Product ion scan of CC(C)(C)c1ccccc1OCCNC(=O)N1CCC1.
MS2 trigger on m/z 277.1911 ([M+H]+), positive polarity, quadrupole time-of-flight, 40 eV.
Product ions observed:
127.0878  100%, 99.0563  94%, 84.0458  28%
